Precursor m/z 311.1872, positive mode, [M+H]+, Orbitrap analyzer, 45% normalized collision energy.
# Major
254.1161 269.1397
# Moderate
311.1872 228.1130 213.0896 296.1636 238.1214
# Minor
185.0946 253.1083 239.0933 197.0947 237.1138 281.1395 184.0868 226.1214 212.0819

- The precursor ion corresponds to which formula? C18H23N4O+
- Neutral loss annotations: CH3 (a methyl radical) to 296.1636, C3H6 (propene) to 269.1397
- Anyone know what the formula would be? C18H22N4O
- Compute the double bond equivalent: 10
- Can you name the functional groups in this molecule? methoxy; aniline nitrogen; benzene ring; pyrazole; pyrimidine
- What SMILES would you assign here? COc1ccccc1-c1c(C)nn2c(NC(C)C)cc(C)nc12
